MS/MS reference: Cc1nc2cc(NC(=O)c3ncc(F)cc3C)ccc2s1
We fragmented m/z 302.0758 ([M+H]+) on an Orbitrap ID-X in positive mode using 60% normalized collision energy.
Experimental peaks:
[
191.0274 ... 100.0 = C9H7N2OS+
150.0008 ... 12.8
137.0169 ... 5.4
128.0505 ... 5.8
112.0556 ... 21.8 = C6H7FN+
62.0184 ... 9.5
46.9950 ... 2.7
]
